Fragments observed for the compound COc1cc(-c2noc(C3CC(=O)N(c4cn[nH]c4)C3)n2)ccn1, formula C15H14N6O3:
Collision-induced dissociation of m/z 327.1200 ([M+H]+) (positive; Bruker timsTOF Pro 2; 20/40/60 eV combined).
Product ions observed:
m/z	119.0245	135.0559	136.0511	150.0666	151.0506	204.0775	327.1206
intensity	12	11	16	16	47	8	100
CCS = 180.4
